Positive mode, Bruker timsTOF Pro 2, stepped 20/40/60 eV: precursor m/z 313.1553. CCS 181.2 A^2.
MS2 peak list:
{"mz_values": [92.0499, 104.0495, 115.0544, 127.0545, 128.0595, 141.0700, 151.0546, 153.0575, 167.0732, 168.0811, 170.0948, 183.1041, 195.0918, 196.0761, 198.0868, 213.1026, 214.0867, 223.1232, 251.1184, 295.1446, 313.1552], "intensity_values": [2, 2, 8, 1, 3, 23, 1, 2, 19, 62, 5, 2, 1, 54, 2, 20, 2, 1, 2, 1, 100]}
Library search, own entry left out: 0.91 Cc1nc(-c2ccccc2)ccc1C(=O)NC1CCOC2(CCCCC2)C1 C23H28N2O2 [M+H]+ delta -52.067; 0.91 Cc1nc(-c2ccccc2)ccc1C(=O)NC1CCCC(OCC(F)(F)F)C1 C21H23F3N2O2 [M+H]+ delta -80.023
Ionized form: [M+H]+
neutral_monoisotopic_mass: 312.1474
What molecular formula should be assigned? C18H20N2O3
Substructures: amide, alcohol, benzene ring, pyridine
SMILES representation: Cc1nc(-c2ccccc2)ccc1C(=O)NC1(CO)CCOC1
Name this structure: N-[3-(hydroxymethyl)oxolan-3-yl]-2-methyl-6-phenylpyridine-3-carboxamide
